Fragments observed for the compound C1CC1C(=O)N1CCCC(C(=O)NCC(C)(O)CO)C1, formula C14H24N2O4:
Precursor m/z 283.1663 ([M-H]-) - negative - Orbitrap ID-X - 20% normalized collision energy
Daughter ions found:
m/z (Th)     rel. int.    annotation
73.029       2            C3H5O2-
84.045       4            C4H6NO-
112.076      2            C6H10NO-
186.113      21           C9H16NO3-
198.113      13           C10H16NO3-
209.129      6            C11H17N2O2-
283.165      100          C14H23N2O4-
